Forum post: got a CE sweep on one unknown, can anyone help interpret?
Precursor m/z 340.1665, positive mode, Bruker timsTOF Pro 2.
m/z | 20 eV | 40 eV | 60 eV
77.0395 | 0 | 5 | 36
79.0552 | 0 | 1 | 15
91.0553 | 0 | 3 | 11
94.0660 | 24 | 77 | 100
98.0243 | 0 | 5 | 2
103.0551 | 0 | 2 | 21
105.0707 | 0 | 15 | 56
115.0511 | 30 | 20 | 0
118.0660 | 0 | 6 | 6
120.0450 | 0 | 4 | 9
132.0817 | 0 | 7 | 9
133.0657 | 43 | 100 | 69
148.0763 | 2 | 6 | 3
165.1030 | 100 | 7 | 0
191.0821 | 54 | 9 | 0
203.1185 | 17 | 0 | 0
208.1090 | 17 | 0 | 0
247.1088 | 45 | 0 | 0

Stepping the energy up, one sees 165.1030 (C9H13N2O+) lose its lead to 94.0660 (C6H8N+).
Question: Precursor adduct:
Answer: [M+H]+
Question: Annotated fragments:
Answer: 247.1088 C13H15N2O3+, 208.1090 C10H14N3O2+, 203.1185 C12H15N2O+, 191.0821 C10H11N2O2+, 165.1030 C9H13N2O+, 133.0657 C9H9O+, 115.0511 C4H7N2O2+, 105.0707 C8H9+
Question: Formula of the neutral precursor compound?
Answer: C19H21N3O3
Question: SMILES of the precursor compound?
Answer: O=C(CCNC(=O)NC1c2ccccc2CC1O)Nc1ccccc1
Question: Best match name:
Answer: 3-({[(1R,2S)-2-hydroxy-2,3-dihydro-1H-inden-1-yl]carbamoyl}amino)-N-phenylpropanamide
